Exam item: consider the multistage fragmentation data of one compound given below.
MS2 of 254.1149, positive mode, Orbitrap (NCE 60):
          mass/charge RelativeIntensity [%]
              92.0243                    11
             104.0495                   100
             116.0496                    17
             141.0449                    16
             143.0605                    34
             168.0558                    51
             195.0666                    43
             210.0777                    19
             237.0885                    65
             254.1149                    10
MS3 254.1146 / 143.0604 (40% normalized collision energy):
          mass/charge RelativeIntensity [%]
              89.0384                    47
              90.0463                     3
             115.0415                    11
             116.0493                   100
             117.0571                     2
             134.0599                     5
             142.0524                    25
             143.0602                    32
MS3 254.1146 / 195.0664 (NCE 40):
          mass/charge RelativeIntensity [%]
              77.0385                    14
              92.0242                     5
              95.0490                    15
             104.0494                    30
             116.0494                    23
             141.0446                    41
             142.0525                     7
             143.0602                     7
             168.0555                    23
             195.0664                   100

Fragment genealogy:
C12H12N7+, minus CH5N3 gives C11H7N4+
{"adduct": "[M+H]+", "formula": "C12H11N7", "name": "triamterene", "smiles": "Nc1nc(N)c2nc(-c3ccccc3)c(N)nc2n1"}
